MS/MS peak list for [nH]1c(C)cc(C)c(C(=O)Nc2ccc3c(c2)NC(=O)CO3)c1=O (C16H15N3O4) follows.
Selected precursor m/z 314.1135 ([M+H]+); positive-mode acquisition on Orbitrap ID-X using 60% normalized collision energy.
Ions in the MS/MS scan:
150.0544,100 "C8H8NO2+";
168.0650,94;
94.0646,68 "C6H8N+";
53.0382,7;
199.0130,6;
42.0336,5 "C2H4N+";
227.0444,3;
122.0594,2 "C7H8NO+";
67.0538,2;
93.0567,2 "C6H7N+"
